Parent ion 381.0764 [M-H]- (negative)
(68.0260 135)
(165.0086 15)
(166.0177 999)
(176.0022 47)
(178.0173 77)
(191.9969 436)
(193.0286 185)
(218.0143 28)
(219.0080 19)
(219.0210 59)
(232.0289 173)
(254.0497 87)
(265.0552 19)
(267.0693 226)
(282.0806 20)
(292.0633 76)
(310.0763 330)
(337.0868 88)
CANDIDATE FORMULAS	C10H17F3N2O10 (+0.4 ppm), C19H15ClN4O3 (+1.1 ppm), C10H20ClN8O2PS (-5.1 ppm), C14H23ClF4OS2 (+5.7 ppm), C20H15F5S (+5.8 ppm); 186 CHNOPSFCl formulas within 10 ppm
FORMULA	C19H15ClN4O3
RDBE	14
SMILES	CC1(C(=O)Nc2cc(Cl)ccc2-n2cncn2)Cc2ccccc2C(=O)O1
INSTRUMENT	Bruker timsTOF Pro 2
COLLISION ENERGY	40 eV
CCS	183.7
